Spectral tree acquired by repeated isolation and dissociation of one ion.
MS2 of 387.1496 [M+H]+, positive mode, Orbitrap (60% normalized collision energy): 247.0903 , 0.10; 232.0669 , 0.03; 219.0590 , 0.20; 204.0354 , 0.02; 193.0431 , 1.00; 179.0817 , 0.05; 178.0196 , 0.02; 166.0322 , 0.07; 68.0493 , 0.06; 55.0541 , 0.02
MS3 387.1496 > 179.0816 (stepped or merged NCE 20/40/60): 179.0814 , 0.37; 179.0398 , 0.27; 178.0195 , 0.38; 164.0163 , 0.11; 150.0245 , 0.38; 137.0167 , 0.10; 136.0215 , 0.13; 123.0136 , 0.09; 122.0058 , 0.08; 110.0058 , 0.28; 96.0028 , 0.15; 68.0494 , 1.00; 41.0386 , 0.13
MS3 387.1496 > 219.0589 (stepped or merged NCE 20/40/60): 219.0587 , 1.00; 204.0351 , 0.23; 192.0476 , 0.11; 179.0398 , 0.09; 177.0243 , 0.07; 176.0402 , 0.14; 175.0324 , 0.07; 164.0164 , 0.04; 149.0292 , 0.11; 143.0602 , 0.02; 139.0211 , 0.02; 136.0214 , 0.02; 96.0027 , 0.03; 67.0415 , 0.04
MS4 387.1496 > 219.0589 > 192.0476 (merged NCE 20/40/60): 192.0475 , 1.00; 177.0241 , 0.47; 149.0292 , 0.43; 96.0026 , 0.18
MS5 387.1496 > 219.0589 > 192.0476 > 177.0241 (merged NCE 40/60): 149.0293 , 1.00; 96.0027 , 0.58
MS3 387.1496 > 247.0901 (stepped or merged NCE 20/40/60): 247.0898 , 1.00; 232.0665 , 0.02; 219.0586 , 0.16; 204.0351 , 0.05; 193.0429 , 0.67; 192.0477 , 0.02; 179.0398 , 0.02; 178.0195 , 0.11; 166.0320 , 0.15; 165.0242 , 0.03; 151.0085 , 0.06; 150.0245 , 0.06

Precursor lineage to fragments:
C19H23N4O3S+ -(C10H12N2OS)-> C9H11N2O2+
C19H23N4O3S+ -(C8H12N2O2)-> C11H11N2OS+ -(CHN)-> C10H10NOS+ -(CH3)-> C9H7NOS+
C19H23N4O3S+ -(C6H8N2O2)-> C13H15N2OS+
1. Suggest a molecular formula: C19H22N4O3S
2. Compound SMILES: COc1ccc2sc(N3CCC(N4CC(=O)N(C5CC5)C4=O)CC3)nc2c1
